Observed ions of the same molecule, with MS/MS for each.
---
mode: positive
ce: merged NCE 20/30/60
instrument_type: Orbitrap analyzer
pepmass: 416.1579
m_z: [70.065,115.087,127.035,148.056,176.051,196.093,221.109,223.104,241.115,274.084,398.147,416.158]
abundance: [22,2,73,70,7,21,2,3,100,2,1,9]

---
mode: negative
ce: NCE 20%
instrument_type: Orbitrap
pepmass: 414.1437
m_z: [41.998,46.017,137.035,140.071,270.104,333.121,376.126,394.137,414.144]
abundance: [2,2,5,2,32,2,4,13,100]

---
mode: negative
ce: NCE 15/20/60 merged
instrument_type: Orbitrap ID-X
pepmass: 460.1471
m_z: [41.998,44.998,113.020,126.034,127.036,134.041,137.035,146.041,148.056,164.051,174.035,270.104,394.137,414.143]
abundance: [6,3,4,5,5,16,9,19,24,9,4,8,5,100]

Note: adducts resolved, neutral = 415.1506 from 416.1579 as [M+H]+, 415.1510 from 414.1437 as [M-H]-, 415.1489 from 460.1471 as [M+HCOO]-.
1. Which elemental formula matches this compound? C22H20F3N3O2
2. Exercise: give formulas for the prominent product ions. from the [M-H]- precursor, 394.137 C22H18F2N3O2-; 376.126 C22H16F2N3O-; 137.035 C6H5N2O2-
3. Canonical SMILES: O=C(Cc1c[nH]c2ccc(F)cc12)NC1CCCN(Cc2ccc(F)cc2F)C1=O
